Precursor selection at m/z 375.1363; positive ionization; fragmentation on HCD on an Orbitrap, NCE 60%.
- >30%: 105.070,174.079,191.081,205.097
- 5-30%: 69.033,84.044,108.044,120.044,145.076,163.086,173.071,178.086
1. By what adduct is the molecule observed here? [M+H]+
2. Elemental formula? C19H22N2O4S
3. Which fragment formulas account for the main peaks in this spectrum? 205.097 C11H13N2O2+; 191.081 C10H11N2O2+; 174.079 C10H10N2O+; 173.071 C10H9N2O+; 163.086 C9H11N2O+; 145.076 C9H9N2+; 105.070 C8H9+; 69.033 C4H5O+
4. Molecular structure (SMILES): COc1ccc(NS(=O)(=O)CCc2ccccc2)cc1N1CCCC1=O
